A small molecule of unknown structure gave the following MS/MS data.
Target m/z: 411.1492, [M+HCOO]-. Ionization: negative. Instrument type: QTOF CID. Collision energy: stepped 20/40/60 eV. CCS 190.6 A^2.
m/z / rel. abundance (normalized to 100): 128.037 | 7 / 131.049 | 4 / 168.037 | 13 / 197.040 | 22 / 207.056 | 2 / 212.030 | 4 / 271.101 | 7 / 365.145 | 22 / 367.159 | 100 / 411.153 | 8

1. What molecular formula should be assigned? C17H20F2N4O3
2. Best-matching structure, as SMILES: CC1CN(C(=O)c2ccc3nnc(C(F)F)n3c2)CC2(CCOCC2)O1
